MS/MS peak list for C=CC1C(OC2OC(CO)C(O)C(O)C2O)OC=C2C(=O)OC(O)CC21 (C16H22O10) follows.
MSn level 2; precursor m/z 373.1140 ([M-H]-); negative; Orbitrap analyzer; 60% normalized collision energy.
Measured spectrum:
mz <- c(59.0132, 69.0339, 71.0132, 85.0288, 89.0237, 93.0339, 95.0131, 97.0288, 101.0237, 105.0340, 113.0237, 123.0444)
intensity <- c(100.0, 29.4, 34.3, 8.0, 13.6, 5.5, 3.6, 37.7, 6.6, 2.9, 5.9, 7.5)
annotation <- c("C2H3O2-", "C4H5O-", "C3H3O2-", "C4H5O2-", "C3H5O3-", "C6H5O-", "C5H3O2-", "C5H5O2-", "C4H5O3-", "C7H5O-", "C5H5O3-", "C7H7O2-")
